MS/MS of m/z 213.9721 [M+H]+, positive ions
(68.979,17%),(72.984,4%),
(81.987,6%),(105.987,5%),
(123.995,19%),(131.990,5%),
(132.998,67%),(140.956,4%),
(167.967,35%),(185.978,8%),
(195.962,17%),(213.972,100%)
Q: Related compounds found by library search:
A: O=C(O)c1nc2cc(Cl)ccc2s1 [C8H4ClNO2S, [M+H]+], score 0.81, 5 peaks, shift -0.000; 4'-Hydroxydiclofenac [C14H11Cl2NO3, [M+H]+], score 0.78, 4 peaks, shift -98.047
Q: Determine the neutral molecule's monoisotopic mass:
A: 212.9651
Q: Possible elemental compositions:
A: C8H4ClNO2S (-1.4 ppm), C4H2F3N3S2 (+2.8 ppm), C5H2ClF2NO4 (+3.7 ppm); 4 CHNOPSFCl formulas within 5 ppm
Q: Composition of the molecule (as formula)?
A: C8H4ClNO2S
Q: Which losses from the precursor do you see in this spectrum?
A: H2O (water) to 195.962; CO (carbon monoxide) to 185.978; CH2O2 (formic acid (or H2O + CO)) to 167.967
Q: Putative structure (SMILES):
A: O=C(O)c1csc2cc(Cl)cnc12
Q: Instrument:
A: Orbitrap ID-X, MSn scans merged into one pseudo-MS2
Q: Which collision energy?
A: merged NCE 15/20/40/60
